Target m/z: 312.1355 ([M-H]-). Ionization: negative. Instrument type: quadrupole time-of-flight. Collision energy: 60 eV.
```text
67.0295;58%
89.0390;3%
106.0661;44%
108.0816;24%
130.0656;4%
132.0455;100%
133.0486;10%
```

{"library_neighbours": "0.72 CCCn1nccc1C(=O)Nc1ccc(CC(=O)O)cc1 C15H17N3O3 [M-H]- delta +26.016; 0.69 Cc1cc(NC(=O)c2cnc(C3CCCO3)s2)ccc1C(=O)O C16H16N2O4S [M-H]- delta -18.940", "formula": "C17H19N3O3", "fragments": "132.0455 C8H6NO-, 108.0816 C7H10N-, 106.0661 C7H8N-, 67.0295 C3H3N2-", "groups": "carboxylic acid, amide, benzene ring, pyrazole", "smiles": "Cc1cc(NC(=O)c2ccnn2C2CCCC2)ccc1C(=O)O"}
